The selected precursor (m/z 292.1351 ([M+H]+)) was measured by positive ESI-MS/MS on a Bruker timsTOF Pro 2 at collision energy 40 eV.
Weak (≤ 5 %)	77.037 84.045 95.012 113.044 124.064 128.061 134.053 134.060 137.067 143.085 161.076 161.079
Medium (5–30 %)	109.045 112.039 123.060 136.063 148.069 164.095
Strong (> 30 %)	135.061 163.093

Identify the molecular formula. C16H18FNO3. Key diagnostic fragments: 109.045 = fluorobenzyl. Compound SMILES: CC1CCc2c(F)cccc2C1NC(=O)C1CC1C(=O)O.
